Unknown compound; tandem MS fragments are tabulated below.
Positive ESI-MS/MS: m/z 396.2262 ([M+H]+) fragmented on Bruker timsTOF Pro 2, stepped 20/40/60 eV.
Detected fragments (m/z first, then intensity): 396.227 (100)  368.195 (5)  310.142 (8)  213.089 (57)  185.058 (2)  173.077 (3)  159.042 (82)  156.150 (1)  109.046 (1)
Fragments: 368.195 C19H25F3N3O+; 310.142 C17H19F3NO+; 213.089 C12H12F3+; 159.042 C8H6F3+
Formula: C21H28F3N3O
Rdbe: 8
Smiles: O=C(N1CCC(N2CCNCC2)C1)C1(c2cccc(C(F)(F)F)c2)CCCC1
